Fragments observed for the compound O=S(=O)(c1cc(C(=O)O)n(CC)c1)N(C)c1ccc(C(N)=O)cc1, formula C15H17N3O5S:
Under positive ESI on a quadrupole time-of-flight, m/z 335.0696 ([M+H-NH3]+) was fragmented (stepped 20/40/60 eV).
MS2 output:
77.039 4.6 (C6H5+)
78.034 3.5 (C5H4N+)
92.050 11.9 (C6H6N+)
104.050 13.8 (C7H6N+)
105.057 24.6 (C7H7N+)
108.008 37.9 (C5H2NO2+)
126.019 13.1
132.045 40.6 (C8H6NO+)
134.060 20.5 (C8H8NO+)
138.055 6.5 (C7H8NO2+)
139.979 3.0 (C5H2NO2S+)
154.051 39.8
167.081 2.3
186.022 6.2 (C7H8NO3S+)
202.017 35.1 (C7H8NO4S+)
335.071 100.0 (C15H15N2O5S+)
